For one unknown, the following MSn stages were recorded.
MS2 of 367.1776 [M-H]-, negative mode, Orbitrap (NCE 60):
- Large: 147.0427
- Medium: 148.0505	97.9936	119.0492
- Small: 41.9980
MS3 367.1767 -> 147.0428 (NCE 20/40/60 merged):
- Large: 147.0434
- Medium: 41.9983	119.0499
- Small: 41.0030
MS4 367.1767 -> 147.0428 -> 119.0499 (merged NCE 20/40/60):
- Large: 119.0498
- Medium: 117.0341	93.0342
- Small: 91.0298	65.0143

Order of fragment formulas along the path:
C20H23N4O3- -(C13H18NO2)-> C7H5N3O- -(CO)-> C6H5N3-
formula	C20H24N4O3
smiles	CC(C)(C)NC(=O)COc1ccc(CNc2ccc3[nH]c(=O)[nH]c3c2)cc1
name	N-(tert-butyl)-2-(4-{[(2-oxo-2,3-dihydro-1H-benzimidazol-5-yl)amino]methyl}phenoxy)acetamide
